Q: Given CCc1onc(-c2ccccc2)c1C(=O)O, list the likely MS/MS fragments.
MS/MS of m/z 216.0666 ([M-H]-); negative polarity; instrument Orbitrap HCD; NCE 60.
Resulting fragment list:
m/z (Th)  abundance [%]
40.019  14
41.003  6
52.019  4
55.018  5
65.998  10
69.034  6
78.034  2
96.045  100
115.042  14
116.050  6
